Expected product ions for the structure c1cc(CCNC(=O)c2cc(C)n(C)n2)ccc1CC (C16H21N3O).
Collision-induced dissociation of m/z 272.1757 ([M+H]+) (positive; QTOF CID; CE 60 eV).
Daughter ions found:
peaks <- data.frame(productMz = c(123.0557, 105.0702, 103.0547, 91.0547, 79.0545, 77.0393),
  i = c(999, 121, 56, 37, 51, 69))
